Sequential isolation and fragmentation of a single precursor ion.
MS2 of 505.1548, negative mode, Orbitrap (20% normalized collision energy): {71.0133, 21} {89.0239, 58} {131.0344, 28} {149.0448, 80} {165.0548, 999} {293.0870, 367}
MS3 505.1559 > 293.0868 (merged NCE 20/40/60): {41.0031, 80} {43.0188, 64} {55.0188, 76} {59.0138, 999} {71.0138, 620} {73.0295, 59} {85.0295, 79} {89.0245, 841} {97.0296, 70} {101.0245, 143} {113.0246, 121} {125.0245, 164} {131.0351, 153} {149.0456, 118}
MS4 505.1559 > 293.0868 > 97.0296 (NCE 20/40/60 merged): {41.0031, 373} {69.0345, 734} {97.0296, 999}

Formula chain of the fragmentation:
C21H29O14- -(C10H12O5)-> C11H17O9- -(C6H12O7)-> C5H5O2-
Adduct: [M+HCOO]-
Formula: C20H28O12
Smiles: COc1ccc(C(C)=O)c(OC2OC(COC3OCC(O)C(O)C3O)C(O)C(O)C2O)c1
Name: Paeonolide
